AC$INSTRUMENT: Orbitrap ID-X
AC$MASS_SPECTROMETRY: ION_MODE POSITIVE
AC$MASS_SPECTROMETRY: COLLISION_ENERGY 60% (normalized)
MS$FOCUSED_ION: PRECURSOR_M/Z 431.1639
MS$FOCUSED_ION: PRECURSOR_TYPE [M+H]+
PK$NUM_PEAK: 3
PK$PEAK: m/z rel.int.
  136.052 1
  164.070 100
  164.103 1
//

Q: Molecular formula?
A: C22H26N2O5S
Q: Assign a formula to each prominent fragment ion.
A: 164.070 C9H10NO2+
Q: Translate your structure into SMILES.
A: O=C(CN(c1ccc2c(c1)OCCO2)S(=O)(=O)c1ccccc1)N1CCCCCC1
Q: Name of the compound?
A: N-[2-(azepan-1-yl)-2-oxoethyl]-N-(2,3-dihydro-1,4-benzodioxin-6-yl)benzenesulfonamide
